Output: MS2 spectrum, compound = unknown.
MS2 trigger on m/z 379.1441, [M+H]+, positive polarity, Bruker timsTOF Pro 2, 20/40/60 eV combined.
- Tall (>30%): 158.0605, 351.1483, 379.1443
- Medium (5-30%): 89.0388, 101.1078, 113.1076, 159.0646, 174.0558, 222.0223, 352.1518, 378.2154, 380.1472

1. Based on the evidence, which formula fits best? C17H22N4O4S
2. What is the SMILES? Cc1nc(-c2ccc(S(=O)(=O)NCCCN3CCNC(=O)C3)cc2)co1
